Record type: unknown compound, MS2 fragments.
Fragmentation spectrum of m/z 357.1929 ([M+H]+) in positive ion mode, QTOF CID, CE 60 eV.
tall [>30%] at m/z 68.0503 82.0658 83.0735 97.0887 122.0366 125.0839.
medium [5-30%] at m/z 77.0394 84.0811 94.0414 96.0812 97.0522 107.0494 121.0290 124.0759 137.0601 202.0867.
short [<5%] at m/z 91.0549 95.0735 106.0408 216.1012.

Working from [M+H]+: M = 357.1929 - 1.0073 = 356.1856 Da.
Candidates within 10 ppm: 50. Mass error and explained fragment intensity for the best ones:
C12H24N10OS +0.3 ppm, 100%
C19H24N4O3 +2.2 ppm, 100%
C14H25ClN8O +4.6 ppm, 100%
C13H25N8O2P +5.1 ppm, 100%
C12H21FN10O2 +6.5 ppm, 100%
Equal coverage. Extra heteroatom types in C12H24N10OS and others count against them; C19H24N4O3 stands (+2.2 ppm, RDBE 10).
Assign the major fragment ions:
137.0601 C8H9O2+, loss of C11H16N4O
124.0759 C7H10NO+, loss of C12H15N3O2
97.0887 C6H11N+, loss of C13H14N3O3
96.0812 C6H10N+, loss of C13H15N3O3
84.0811 C5H10N+, loss of C14H15N3O3
83.0735 C5H9N+, loss of C14H16N3O3
82.0658 C5H8N+, loss of C14H17N3O3
77.0394 C6H5+, loss of C13H20N4O3; phenyl
68.0503 C4H6N+, loss of C15H19N3O3
Which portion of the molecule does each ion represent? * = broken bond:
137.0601 *COc1ccccc1OC
124.0759 *CC(=O)N1CCCC1C*
84.0811 *CC1CCCN1*
83.0735 *CC1CCCN1*
Assigned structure COc1ccccc1OCC(=O)N1CCCC1Cn1cc(C2CC2)nn1; molecular formula C19H24N4O3.
